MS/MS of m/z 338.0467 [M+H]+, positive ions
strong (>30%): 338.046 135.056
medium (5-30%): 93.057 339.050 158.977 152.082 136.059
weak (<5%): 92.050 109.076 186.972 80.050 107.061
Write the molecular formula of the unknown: C15H13Cl2N3O2. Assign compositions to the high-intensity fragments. 158.977 C7H5Cl2+; 152.082 C7H10N3O+; 135.056 C7H7N2O+; 109.076 C6H9N2+; 93.057 C6H7N+; 92.050 C6H6N+. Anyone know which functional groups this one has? urea, benzene ring, pyridine, aryl chloride. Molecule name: 3-(6,7-dichloro-2,3-dihydro-1-benzofuran-3-yl)-1-[(pyridin-3-yl)methyl]urea. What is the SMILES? O=C(NCc1cccnc1)NC1COc2c1ccc(Cl)c2Cl. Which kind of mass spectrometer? Bruker timsTOF Pro 2. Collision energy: 20/40/60 eV combined. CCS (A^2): 166.2.
